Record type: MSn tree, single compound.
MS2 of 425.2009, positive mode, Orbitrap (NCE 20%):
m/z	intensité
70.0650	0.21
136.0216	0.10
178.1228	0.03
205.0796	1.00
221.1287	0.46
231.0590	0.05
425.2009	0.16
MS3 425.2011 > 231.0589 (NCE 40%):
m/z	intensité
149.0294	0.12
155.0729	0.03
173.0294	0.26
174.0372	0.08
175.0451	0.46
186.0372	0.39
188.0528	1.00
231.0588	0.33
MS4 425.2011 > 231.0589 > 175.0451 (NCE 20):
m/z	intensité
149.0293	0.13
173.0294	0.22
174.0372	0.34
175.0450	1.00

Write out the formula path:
C23H29N4O2S+ -(C11H18N2O)-> C12H11N2OS+ -(C2H2NO)-> C10H9NS+
{"adduct": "[M+H]+", "formula": "C23H28N4O2S", "smiles": "CN(C)CCOc1cccc(CNC(=O)N2CCCC2c2nc3ccccc3s2)c1"}
